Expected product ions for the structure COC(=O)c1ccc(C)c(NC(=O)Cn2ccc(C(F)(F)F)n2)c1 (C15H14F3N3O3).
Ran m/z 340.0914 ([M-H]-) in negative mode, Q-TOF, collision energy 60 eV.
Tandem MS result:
[68.996] 140 CF3-, [82.011] 270, [89.015] 260 C5HN2-, [105.059] 221, [109.021] 209 C5H2FN2-, [129.028] 686, [131.037] 260 C8H5NO-, [135.018] 1000 C4H2F3N2-
